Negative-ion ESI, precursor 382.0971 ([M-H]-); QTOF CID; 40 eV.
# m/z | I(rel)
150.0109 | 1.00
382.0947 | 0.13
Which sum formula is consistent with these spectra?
C20H18ClN3O3
Structural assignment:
CC(NC(=O)c1cc2cc(Cl)ccc2[nH]1)c1cccc(N2CCOC2=O)c1
